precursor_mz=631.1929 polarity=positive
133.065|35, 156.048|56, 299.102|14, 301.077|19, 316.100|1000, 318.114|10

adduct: [2M+H]+
formula: C17H17NO3S
precursor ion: C34H35N2O6S2+
groups: amide, benzene ring
smiles: CS(=O)c1ccc(NC(=O)C2CCOc3ccccc32)cc1
instrument: Bruker timsTOF Pro 2
collision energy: 40 eV
ccs: 244.0
